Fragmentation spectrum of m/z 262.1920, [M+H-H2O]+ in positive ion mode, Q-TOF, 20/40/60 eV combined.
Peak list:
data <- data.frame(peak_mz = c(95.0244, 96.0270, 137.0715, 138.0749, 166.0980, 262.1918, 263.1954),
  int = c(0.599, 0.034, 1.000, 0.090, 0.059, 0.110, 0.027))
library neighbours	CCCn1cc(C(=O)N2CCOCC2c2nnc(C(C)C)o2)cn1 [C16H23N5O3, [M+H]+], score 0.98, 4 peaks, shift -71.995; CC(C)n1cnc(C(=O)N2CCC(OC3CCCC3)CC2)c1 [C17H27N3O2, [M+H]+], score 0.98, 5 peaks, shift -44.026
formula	C15H25N3O2
fragments	166.0980 C8H12N3O+, 137.0715 C7H9N2O+, 95.0244 C4H3N2O+
name	N-[(1-hydroxy-2,2-dimethylcyclopentyl)methyl]-1-propyl-1H-pyrazole-4-carboxamide
smiles	CCCn1cc(C(=O)NCC2(O)CCCC2(C)C)cn1
